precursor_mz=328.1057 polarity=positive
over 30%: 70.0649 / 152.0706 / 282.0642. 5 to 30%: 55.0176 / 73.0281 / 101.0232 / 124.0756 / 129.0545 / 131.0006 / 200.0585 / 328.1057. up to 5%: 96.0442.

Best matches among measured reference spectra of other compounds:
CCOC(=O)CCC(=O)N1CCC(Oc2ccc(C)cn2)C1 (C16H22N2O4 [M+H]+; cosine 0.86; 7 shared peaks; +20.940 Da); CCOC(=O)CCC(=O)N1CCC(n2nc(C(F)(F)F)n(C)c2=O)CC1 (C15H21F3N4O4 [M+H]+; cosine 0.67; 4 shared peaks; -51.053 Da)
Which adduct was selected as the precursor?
[M+H]+
Proposed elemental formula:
C14H18ClN3O4
Structure, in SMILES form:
CCOC(=O)CCC(=O)N1CCC(Oc2ncc(Cl)cn2)C1
MS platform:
Orbitrap ID-X
CE:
NCE 20/30/60 merged
